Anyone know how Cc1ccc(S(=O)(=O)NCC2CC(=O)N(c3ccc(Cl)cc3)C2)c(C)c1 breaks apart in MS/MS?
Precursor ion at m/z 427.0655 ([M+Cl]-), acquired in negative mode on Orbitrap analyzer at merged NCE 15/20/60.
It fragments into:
184.0427	100
391.0889	68
94.9803	11
169.0320	6
120.0813	4
